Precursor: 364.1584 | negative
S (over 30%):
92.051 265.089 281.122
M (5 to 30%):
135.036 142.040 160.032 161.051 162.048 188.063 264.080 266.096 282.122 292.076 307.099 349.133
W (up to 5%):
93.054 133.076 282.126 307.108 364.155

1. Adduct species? [M-H]-
2. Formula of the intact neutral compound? C20H20FN5O
3. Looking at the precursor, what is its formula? C20H19FN5O-
4. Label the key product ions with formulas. 349.133 C19H16FN5O-; 265.089 C15H10FN4-; 188.063 C10H7FN3-; 162.048 C8H5FN3-; 161.051 C9H6FN2-; 160.032 C8H3FN3-; 142.040 C8H4N3-
5. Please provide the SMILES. N(C(=O)Nc1ccc(C(C)Nc2ncnc3c(F)cccc23)cc1)C1CC1
6. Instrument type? Bruker timsTOF Pro 2
7. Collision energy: 40 eV
8. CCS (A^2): 195.6
